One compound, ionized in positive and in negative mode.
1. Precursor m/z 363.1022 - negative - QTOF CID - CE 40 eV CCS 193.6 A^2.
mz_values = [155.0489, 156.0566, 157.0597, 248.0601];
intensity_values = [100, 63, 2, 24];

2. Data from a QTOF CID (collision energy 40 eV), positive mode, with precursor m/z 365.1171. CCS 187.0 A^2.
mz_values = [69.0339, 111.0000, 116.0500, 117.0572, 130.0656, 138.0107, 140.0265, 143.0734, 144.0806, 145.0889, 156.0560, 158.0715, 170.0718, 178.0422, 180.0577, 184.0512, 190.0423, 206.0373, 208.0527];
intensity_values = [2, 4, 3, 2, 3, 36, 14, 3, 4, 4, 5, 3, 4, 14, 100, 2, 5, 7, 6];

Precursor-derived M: 364.1095 from 363.1022 as [M-H]-; 364.1098 from 365.1171 as [M+H]+.
Formula	C20H17ClN4O
Fragments	from the [M+H]+ precursor, 180.0577 C10H11ClN+, 178.0422 C10H9ClN+, 156.0560 C9H6N3+, 140.0265 C7H7ClN+, 138.0107 C7H5ClN+
Smiles	Clc1ccccc1N1CCC(c2nc(-c3cccc4[nH]ccc34)no2)C1
Name	4-{5-[1-(2-chlorophenyl)pyrrolidin-3-yl]-1,2,4-oxadiazol-3-yl}-1H-indole
